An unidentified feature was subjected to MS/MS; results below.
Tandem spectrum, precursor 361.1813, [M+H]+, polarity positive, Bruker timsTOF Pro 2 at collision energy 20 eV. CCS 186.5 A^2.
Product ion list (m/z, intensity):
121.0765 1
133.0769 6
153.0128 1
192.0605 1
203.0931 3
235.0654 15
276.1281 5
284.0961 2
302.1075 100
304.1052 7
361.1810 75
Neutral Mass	360.1732
Fragments	302.1075 C14H16N5OS+, 276.1281 C13H18N5S+, 133.0769 C8H9N2+
Formula	C17H24N6OS
Rdbe	9
Smiles	CC(C)NC(=O)c1cnn2c1CC(CNc1nc(C3CC3)ns1)CC2
